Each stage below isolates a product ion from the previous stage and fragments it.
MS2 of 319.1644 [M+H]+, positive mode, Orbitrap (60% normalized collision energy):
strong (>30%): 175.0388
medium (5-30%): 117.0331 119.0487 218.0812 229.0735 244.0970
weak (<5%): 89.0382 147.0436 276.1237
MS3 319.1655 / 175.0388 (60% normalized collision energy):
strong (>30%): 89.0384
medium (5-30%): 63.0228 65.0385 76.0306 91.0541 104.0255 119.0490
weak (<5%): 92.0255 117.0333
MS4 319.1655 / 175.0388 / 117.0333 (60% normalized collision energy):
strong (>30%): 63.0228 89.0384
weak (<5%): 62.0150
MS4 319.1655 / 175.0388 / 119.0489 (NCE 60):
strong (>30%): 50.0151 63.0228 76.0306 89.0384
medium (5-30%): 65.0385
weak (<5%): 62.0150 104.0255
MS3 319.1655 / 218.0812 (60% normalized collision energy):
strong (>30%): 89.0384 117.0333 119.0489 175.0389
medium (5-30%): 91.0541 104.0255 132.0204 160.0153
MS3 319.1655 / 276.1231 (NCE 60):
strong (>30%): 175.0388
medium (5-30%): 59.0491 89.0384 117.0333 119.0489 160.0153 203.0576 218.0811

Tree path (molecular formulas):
C17H23N2O4+, minus C7H16N2O gives C10H7O3+, minus C2H2O2 gives C8H5O+
C17H23N2O4+, minus C7H16N2O gives C10H7O3+, minus C2O2 gives C8H7O+
C17H23N2O4+, minus C5H11NO gives C12H12NO3+
C17H23N2O4+, minus C2H5N gives C15H18NO4+
formula	C17H22N2O4
smiles	c1(OC)cccc2cc(C(=O)N3CCN(CC(C)O)CC3)oc12
